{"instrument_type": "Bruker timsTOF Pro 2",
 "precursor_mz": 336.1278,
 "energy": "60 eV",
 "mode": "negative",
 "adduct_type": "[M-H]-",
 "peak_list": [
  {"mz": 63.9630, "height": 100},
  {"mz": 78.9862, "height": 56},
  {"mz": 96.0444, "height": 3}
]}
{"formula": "C17H23NO4S", "smiles": "COc1ccc(C2(C(=O)NC3CCS(=O)(=O)C3)CCCC2)cc1"}
